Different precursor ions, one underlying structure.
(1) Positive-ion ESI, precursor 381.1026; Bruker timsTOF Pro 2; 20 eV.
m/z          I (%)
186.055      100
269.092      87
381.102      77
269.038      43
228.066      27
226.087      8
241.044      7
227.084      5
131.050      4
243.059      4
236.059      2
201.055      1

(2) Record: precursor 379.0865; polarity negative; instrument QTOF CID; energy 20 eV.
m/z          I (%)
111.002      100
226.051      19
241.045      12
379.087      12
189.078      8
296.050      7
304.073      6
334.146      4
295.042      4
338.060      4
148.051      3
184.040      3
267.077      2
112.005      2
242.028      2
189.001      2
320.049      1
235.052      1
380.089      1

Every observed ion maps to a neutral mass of 380.0953 from 381.1026 as [M+H]+, 380.0938 from 379.0865 as [M-H]-.
Top-ranked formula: C19H16N4O3S. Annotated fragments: from the [M+H]+ precursor, 269.092 C15H13N2O3+; 269.038 C14H9N2O2S+; 243.059 C13H11N2OS+; 241.044 C13H9N2OS+; 131.050 C9H7O+. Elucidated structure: n1oc(C)c(NC(=O)c2oc3ccccc3c2CSc2ncccn2)c1C. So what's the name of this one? N-(3,5-dimethyl-1,2-oxazol-4-yl)-3-[(pyrimidin-2-ylsulfanyl)methyl]-1-benzofuran-2-carboxamide.
